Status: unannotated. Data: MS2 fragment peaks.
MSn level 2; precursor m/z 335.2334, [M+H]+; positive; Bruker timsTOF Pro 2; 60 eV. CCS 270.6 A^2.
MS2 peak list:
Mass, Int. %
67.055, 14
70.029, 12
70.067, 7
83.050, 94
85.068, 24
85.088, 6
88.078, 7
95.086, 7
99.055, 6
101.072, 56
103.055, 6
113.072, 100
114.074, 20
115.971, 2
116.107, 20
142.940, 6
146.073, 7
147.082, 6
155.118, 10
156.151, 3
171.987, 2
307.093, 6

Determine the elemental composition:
C19H30N2O3
SMILES:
CN(C(=O)NCCOc1ccccc1C(C)(C)C)C1CCOCC1
